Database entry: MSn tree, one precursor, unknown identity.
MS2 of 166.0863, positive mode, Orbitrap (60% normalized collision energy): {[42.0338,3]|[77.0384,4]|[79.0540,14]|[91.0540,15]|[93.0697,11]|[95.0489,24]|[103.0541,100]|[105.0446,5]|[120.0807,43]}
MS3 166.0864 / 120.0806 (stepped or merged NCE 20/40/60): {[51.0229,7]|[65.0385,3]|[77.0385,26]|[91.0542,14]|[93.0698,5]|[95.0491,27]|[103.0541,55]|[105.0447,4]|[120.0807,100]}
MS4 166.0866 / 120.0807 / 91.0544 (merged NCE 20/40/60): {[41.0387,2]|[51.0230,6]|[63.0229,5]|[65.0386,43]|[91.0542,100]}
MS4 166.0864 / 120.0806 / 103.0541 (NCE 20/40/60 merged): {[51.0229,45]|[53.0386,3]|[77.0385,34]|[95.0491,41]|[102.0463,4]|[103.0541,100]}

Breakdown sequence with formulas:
C9H12NO2+, minus CH2O2 gives C8H10N+, minus CH3N gives C7H7+
C9H12NO2+, minus CH2O2 gives C8H10N+, minus H3N gives C8H7+
Selected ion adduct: [M+H]+. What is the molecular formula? C9H11NO2. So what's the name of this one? phenylalanine. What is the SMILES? NC(Cc1ccccc1)C(=O)O. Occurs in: Caenorhabditis elegans, Escherichia coli, Atractylodes lancea, among others.
